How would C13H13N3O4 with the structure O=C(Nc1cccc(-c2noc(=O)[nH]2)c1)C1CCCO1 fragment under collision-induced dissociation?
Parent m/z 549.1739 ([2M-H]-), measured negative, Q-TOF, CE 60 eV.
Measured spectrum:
mz <- c(131.0485, 132.0565, 133.0407, 230.0942, 231.0782, 274.0840)
rel <- c(6, 8, 4, 35, 100, 77)
assignment <- c("C9H7O-", "C7H6N3-", "C7H5N2O-", "C12H12N3O2-", "C12H11N2O3-", "C13H12N3O4-")
Collision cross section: 226.9
